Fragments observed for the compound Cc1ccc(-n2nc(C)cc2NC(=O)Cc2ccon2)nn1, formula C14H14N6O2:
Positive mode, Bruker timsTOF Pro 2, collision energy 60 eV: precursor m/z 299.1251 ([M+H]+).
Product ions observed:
> 80.0508;93
> 81.0461;39 = C4H5N2+
> 81.0582;51
> 82.0301;53 = C4H4NO+
> 82.0536;43 = C4H6N2+
> 93.0462;68 = C5H5N2+
> 95.0616;49 = C5H7N2+
> 109.0648;100
> 110.0246;27 = C5H4NO2+
> 120.0562;26 = C6H6N3+
> 122.0723;49 = C6H8N3+
> 135.0680;21
> 146.0722;32
> 173.0829;24 = C9H9N4+
> 190.1098;28 = C9H12N5+
Ion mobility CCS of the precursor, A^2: 165.3
